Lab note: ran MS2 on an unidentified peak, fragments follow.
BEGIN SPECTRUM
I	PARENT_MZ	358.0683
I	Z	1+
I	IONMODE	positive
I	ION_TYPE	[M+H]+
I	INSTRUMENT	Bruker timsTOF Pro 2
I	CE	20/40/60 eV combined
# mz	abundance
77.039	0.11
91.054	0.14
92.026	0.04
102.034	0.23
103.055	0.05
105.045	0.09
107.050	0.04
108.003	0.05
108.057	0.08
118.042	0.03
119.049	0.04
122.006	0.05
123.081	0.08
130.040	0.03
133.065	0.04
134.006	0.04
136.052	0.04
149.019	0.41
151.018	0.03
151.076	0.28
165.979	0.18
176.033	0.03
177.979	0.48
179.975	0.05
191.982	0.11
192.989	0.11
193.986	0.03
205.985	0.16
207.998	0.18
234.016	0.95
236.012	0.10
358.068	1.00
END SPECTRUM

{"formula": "C17H15N3O2S2", "smiles": "COc1cccc(OCCSc2nnc3sc4ccccc4n23)c1"}
